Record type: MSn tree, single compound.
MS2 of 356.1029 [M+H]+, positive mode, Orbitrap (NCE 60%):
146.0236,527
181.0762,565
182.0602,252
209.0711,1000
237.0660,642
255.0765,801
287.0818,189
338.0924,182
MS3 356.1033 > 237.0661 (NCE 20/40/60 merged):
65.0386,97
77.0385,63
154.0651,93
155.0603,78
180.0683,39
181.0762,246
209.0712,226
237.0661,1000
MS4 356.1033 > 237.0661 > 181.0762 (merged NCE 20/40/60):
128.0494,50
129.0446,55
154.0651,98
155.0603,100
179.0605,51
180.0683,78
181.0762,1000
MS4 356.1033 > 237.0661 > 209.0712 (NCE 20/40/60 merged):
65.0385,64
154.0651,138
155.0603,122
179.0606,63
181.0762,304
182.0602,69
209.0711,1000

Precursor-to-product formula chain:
C21H14N3O3+ -(C7H5NO)-> C14H9N2O2+ -(C2O2)-> C12H9N2+
C21H14N3O3+ -(C7H5NO)-> C14H9N2O2+ -(CO)-> C13H9N2O+
formula	C21H13N3O3
smiles	O=C1Nc2ccccc2-c2nc3ccccc3c(=O)n2-c2c(O)cccc21
reported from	Malbranchea circinata
